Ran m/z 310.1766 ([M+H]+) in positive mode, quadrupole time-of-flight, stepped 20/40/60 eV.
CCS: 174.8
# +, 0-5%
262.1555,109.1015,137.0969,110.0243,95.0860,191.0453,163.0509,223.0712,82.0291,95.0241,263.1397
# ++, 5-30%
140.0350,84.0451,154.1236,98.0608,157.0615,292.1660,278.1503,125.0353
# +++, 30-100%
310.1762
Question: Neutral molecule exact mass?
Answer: 309.1689
Question: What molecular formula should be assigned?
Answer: C15H23N3O4
Question: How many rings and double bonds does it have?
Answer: 6
Question: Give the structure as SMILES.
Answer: COCc1nocc1C(=O)NC1CCC(=O)NC1C(C)(C)C
